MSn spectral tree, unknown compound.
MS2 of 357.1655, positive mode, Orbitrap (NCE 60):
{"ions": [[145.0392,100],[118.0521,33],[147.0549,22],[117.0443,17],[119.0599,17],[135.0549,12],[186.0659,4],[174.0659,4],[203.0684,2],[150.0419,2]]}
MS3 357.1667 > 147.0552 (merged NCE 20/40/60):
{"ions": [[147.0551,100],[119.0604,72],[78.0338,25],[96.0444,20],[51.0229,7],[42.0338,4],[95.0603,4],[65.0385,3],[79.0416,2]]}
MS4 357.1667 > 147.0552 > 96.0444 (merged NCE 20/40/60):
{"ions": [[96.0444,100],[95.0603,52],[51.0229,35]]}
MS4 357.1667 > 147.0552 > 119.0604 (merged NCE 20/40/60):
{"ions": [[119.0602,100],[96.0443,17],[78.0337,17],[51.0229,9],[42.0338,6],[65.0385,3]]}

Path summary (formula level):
C17H21N6O3+ -(C9H14N4O2)-> C8H7N2O+ -(C3HN)-> C5H6NO+
C17H21N6O3+ -(C9H14N4O2)-> C8H7N2O+ -(CO)-> C7H7N2+
Selected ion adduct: [M+H]+
Best-fit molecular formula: C17H20N6O3
Give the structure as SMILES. CCn1c(C2CC(OC)CN2C(=O)c2ccc3nccn3c2)n[nH]c1=O
